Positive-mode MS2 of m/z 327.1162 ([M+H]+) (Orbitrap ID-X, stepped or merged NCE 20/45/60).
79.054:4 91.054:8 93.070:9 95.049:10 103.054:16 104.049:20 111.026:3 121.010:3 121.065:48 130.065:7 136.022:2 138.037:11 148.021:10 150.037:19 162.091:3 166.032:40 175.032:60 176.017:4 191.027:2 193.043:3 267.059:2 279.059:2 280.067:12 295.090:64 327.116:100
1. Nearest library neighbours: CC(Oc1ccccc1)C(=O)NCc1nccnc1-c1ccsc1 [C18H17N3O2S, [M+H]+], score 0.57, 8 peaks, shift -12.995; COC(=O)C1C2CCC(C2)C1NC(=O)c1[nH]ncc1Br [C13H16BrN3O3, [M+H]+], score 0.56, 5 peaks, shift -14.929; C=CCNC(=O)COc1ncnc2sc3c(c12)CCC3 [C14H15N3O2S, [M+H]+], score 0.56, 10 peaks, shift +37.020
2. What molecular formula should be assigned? C18H18N2O2S
3. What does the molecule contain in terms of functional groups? methoxy; benzene ring; thiophene; pyrimidine
4. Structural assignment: COCCc1ccc(Oc2ncnc3sc4c(c23)CCC4)cc1
5. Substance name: 12-[4-(2-methoxyethyl)phenoxy]-7-thia-9,11-diazatricyclo[6.4.0.0,2,6]dodeca-1(12),2(6),8,10-tetraene
